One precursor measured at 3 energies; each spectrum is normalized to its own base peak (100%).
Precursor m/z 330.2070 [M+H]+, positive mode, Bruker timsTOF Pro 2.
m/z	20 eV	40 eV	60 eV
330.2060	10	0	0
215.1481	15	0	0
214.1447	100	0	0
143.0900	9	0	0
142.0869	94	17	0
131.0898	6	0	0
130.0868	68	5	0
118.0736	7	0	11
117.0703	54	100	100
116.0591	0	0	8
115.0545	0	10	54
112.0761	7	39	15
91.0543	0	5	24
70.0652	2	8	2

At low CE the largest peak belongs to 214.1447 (C11H20NO3+); by high CE, 117.0703 (C9H9+) is largest.
- Which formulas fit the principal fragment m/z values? 214.1447 C11H20NO3+; 142.0869 C7H12NO2+; 130.0868 C6H12NO2+; 117.0703 C9H9+; 115.0545 C9H7+; 112.0761 C6H10NO+; 91.0543 C7H7+
- Empirical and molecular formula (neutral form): C20H27NO3
- Give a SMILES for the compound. O=C(CCOC1CCOCC1)N(C1CC1)C1CCc2ccccc21
